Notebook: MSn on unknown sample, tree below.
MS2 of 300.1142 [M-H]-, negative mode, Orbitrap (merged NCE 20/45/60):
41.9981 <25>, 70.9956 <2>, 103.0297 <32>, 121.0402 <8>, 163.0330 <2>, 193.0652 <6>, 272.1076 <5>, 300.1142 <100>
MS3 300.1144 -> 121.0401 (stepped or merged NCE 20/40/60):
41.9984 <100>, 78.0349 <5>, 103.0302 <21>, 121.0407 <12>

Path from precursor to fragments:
C19H14N3O- -(C13H9N)-> C6H5N2O-
formula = C19H15N3O
smiles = O=C(NN=Cc1ccc2c3c(cccc13)CC2)c1cccnc1
